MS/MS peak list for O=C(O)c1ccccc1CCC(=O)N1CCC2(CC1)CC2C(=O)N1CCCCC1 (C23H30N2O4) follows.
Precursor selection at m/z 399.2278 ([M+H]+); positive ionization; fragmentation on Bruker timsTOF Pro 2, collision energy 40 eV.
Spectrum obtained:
TALL (>30%): 86.098 [C5H12N+]	131.050 [C9H7O+]	138.092 [C8H12NO+]	159.045 [C10H7O2+]	194.155 [C12H20NO+]	206.155 [C13H20NO+]	223.182 [C13H23N2O+]	244.134 [C15H18NO2+]
Collision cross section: 199.1
